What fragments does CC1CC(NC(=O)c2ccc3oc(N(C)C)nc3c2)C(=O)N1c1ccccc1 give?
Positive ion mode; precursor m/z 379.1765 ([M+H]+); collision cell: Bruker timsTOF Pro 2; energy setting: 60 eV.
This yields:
strong (>30%): 133.0769 [C8H9N2+] 161.0717 [C9H9N2O+]
medium (5-30%): 132.0454 [C8H6NO+] 189.0664 [C10H9N2O2+]
weak (<5%): 91.0183 146.0481 [C8H6N2O+] 232.1088 [C12H14N3O2+]
